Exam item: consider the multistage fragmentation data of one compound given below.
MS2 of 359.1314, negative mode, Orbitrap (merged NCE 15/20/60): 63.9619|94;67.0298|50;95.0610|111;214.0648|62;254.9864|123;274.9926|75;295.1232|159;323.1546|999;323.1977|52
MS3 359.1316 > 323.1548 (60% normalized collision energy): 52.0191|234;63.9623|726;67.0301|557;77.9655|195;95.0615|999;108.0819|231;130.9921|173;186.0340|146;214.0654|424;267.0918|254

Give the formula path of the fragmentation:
C15H24ClN4O2S- -(ClH)-> C15H23N4O2S-
Adduct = [M+Cl]-
Formula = C15H24N4O2S
Smiles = O=S(=O)(NC1CCNC12CCC2)c1ccnn1CC1CCC1
